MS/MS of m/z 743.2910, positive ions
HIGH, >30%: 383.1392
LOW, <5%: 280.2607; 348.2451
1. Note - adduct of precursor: [2M+Na]+
2. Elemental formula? C19H24N2O3S
3. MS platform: Bruker timsTOF Pro 2
4. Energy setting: 60 eV
5. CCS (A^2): 281.8
